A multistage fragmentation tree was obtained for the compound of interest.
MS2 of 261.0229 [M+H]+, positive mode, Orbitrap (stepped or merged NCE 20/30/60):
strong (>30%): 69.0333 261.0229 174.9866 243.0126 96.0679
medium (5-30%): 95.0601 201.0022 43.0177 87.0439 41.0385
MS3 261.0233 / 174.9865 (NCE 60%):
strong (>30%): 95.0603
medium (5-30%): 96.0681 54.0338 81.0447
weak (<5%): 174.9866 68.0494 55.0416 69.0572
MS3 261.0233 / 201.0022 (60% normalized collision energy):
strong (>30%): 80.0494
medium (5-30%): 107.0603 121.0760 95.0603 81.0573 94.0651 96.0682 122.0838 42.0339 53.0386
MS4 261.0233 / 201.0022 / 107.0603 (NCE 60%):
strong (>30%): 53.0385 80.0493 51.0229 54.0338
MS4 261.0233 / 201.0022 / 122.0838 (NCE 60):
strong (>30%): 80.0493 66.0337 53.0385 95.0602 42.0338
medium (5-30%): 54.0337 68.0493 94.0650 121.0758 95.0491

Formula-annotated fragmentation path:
C9H14BrN2O2+, minus C4H6O2 gives C5H8BrN2+
C9H14BrN2O2+, minus C2H4O2 gives C7H10BrN2+, minus Br gives C7H10N2+
{"formula": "C9H13BrN2O2", "smiles": "Cc1nn(C(C)CC(=O)O)c(C)c1Br"}
